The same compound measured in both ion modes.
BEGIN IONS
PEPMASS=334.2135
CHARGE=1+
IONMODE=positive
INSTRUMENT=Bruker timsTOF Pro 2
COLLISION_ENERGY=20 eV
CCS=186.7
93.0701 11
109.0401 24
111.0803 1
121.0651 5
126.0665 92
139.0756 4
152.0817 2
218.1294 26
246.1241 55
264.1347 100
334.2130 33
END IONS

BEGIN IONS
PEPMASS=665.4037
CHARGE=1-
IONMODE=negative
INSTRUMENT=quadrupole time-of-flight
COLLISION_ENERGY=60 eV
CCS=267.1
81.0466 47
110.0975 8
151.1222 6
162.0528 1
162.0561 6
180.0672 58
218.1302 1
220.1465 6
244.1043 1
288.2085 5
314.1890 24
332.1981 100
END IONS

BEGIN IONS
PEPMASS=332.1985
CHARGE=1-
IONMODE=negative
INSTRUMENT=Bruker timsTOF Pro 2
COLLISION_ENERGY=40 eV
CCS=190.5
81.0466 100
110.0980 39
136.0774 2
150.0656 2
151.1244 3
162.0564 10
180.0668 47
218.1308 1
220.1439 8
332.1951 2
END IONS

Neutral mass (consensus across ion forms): 333.2062 from 334.2135 as [M+H]+; 333.2055 from 665.4037 as [2M-H]-; 333.2058 from 332.1985 as [M-H]-
{"formula": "C18H27N3O3", "fragments": "from the [2M-H]- precursor, 332.1981 C18H26N3O3-; 314.1890 C18H24N3O2-; 180.0672 C9H10NO3-; 110.0975 C7H12N-; 81.0466 C4H5N2-", "smiles": "C(=O)(NC1CC2CC(C(=O)O)CC21)c1cc(C)nn1C(CC)CC"}
